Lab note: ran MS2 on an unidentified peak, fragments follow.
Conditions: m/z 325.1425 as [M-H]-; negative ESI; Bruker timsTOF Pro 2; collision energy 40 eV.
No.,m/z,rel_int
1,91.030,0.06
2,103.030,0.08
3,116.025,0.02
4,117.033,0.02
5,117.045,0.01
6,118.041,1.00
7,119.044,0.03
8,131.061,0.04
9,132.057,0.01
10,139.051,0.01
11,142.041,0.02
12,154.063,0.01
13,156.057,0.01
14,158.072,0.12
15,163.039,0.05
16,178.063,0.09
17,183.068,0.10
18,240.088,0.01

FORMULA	C16H18N6O2
SMILES	Cn1c(N2CCC(Nc3ccc(C#N)nc3)C2)cc(=O)n(C)c1=O
